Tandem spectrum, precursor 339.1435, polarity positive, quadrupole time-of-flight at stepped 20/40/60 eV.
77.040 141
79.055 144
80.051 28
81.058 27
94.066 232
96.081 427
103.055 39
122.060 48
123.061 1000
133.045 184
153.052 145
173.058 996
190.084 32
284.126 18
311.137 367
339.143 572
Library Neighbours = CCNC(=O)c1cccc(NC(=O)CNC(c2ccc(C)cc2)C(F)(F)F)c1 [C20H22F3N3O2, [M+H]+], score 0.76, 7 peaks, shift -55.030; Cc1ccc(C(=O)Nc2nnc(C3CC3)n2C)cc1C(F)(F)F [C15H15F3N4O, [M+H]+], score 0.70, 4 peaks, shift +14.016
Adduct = [M+H]+
Neutral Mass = 338.1354
Candidate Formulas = C16H17F3N4O (+2.3 ppm), C13H23F5O2S (+6.9 ppm), C9H22F3N4O4P (+9.3 ppm); 56 CHNOPSFCl formulas within 10 ppm
Formula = C16H17F3N4O
Fragments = 190.084 C9H11F3N+, 173.058 C9H8F3+, 133.045 C9H6F+, 103.055 C8H7+
Smiles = Cc1cccc(C(NC(=O)C2CCc3[nH]nnc3C2)C(F)(F)F)c1
Name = N-[2,2,2-trifluoro-1-(3-methylphenyl)ethyl]-4,5,6,7-tetrahydro-1H-1,2,3-benzotriazole-5-carboxamide
